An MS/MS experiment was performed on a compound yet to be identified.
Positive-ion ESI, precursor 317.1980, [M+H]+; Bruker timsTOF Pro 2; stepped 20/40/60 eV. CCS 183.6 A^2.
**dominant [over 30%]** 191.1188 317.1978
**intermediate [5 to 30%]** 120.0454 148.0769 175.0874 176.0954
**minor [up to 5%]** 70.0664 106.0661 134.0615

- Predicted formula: C17H24N4O2
- Which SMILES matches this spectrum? c1ccc(N2CCN(Cc3noc(C(C)(C)C)n3)CC2)c(O)c1
